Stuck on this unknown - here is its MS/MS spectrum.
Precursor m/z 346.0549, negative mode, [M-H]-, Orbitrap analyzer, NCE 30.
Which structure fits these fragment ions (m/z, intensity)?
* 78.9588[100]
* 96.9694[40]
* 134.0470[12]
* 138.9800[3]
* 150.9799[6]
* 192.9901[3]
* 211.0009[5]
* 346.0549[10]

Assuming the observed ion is [M-H]-, M is 346.0549 + 1.0073 = 347.0622 Da.
Formula: C10H14N5O7P, -2.6 ppm, RDBE 7 (one of 51 candidates at 5 ppm).
The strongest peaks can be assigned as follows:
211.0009 C5H8O7P-, loss of C5H5N5
150.9799 C3H4O5P-, loss of C7H9N5O2
134.0470 C5H4N5-, loss of C5H9O7P; deprotonated adenine
96.9694 H2O4P-, loss of C10H11N5O3; dihydrogen phosphate
78.9588 O3P-, loss of C10H13N5O4; metaphosphate
From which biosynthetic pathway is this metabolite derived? Carbohydrates > Nucleosides
The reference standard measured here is 5'-adenylic acid, C10H14N5O7P, OP(=O)(O)OCC1OC(n2cnc3c(N)ncnc32)C(O)C1O.
Chiral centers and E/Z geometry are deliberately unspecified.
